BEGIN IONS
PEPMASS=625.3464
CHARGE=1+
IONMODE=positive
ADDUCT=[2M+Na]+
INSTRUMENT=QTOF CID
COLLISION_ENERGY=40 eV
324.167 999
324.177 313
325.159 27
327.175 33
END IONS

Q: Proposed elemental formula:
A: C17H23N3O2
